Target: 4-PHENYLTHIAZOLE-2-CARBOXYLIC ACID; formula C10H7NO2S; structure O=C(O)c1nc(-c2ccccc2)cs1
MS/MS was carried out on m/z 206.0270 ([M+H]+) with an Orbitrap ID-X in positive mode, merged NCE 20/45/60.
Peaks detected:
BIG PEAKS, over 30%: 160.0215 [C9H6NS+], 206.0270 [C10H8NO2S+]. MID-SIZE PEAKS, 5 to 30%: 89.0385, 102.0463, 116.0495, 133.0107, 151.0212, 159.0138 [C9H5NS+].
